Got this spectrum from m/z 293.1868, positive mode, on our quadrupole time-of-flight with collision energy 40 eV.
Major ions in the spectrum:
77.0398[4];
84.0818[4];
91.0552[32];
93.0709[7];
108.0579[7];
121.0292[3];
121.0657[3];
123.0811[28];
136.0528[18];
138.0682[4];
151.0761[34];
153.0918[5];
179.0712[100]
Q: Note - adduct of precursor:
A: [M+H]+
Q: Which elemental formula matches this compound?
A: C16H24N2O3
Q: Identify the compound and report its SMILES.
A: COc1cc(C(=O)N(C)C2CCNCC2)cc(OC)c1C
